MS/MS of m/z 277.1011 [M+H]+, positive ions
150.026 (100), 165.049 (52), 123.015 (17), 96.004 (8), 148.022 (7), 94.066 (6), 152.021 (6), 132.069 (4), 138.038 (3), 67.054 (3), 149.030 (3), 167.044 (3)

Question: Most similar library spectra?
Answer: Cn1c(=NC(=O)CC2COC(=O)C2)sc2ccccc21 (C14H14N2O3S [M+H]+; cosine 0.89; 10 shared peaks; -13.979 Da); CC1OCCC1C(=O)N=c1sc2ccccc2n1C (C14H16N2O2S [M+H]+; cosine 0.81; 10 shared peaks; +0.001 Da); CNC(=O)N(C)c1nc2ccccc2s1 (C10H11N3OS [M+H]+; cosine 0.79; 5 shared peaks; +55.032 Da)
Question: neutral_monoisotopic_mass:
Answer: 276.0932
Question: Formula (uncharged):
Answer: C14H16N2O2S
Question: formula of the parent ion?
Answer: C14H17N2O2S+
Question: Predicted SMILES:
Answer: Cn1c(=NC(=O)C2CCOCC2)sc2ccccc21
Question: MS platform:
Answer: Bruker timsTOF Pro 2
Question: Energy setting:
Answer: 60 eV
Question: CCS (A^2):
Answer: 158.8
